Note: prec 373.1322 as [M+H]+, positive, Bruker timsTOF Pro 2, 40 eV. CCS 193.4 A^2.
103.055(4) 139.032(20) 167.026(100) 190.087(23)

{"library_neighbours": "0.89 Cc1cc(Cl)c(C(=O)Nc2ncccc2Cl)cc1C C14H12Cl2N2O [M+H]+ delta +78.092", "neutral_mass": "372.1241", "candidate_formulas": "C20H21ClN2O3 (+2.3 ppm), C12H22F2N4O5S (-8.0 ppm), C10H25ClN8OS2 (-8.6 ppm), C10H16F4N8O3 (-8.7 ppm); 113 CHNOPSFCl formulas within 10 ppm", "formula": "C20H21ClN2O3", "fragments": "190.087 C11H12NO2+, 167.026 C9H8ClO+, 139.032 C8H8Cl+", "groups": "amide; benzene ring; pyridine; aryl chloride", "smiles": "O=C(NCc1cc(Cl)cc2c1OCC2)c1cc2c([nH]c1=O)CCCCC2"}
